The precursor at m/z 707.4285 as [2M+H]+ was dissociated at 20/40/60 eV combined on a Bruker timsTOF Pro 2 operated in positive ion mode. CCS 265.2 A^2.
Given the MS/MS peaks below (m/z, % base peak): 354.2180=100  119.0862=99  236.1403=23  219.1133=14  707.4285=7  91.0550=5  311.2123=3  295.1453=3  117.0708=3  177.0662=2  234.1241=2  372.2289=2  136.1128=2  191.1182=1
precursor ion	C42H55N6O4+
diagnostic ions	91.0550 = benzyl/tropylium
formula	C21H27N3O2
groups	amide, urea, benzene ring
smiles	CCCNC(=O)c1cccc(CNC(=O)NCc2ccc(CC)cc2)c1
